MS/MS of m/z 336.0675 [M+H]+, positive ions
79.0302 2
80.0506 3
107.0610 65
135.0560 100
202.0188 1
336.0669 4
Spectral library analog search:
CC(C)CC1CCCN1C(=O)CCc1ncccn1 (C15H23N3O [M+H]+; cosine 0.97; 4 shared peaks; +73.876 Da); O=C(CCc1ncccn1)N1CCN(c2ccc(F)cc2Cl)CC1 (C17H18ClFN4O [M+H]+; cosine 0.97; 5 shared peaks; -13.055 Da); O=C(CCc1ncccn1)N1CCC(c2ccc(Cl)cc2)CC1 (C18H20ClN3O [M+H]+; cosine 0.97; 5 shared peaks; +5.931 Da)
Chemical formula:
C16H15Cl2N3O
Substructure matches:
amide, benzene ring, pyrimidine, aryl chloride
Suggested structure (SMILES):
O=C(CCc1ncccn1)N1CCc2c(Cl)cc(Cl)cc2C1
Instrument:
Bruker timsTOF Pro 2
Collision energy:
stepped 20/40/60 eV
Collision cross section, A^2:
178.7
